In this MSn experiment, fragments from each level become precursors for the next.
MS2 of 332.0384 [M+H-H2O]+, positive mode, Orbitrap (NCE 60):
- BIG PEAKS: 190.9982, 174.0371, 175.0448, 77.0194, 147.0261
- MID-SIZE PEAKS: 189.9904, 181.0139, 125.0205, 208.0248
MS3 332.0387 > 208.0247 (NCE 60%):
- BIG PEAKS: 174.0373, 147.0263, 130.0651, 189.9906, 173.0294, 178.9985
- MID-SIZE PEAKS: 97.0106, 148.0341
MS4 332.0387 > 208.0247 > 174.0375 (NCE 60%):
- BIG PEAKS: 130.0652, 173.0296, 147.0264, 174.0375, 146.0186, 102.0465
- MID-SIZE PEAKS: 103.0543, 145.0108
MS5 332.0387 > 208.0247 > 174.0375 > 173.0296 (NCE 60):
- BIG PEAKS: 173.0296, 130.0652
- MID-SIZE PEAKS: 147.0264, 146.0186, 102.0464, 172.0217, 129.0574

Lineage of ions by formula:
C14H13F3NOS2+ -(C4H3F3O)-> C10H10NS2+ -(H2S)-> C10H8NS+ -(H)-> C10H7NS+
{"formula": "C14H14F3NO2S2", "smiles": "O=C(CCC(F)(F)F)NCC(O)c1ccc(-c2ccsc2)s1"}
